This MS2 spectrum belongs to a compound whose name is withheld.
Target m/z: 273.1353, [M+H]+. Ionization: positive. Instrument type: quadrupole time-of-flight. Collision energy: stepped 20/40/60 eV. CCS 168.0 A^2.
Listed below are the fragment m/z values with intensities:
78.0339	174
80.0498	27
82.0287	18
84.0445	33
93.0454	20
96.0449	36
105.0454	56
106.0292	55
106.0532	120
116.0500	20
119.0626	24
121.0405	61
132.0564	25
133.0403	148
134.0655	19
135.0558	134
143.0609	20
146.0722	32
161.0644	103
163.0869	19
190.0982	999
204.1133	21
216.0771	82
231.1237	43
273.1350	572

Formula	C14H16N4O2
Groups	amide; pyridine
Smiles	C=CCNC(=O)c1ccc(NCc2cc(C)on2)nc1
Name	6-{[(5-methyl-1,2-oxazol-3-yl)methyl]amino}-N-(prop-2-en-1-yl)pyridine-3-carboxamide
